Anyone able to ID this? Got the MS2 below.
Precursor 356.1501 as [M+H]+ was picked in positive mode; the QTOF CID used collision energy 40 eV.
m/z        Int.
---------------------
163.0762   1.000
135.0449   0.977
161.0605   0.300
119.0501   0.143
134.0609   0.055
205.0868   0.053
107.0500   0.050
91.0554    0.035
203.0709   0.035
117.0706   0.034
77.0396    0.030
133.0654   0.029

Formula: C20H21NO5
Smiles: O=C(CCc1ccc2c(c1)OCCCO2)NCc1cccc(C(=O)O)c1
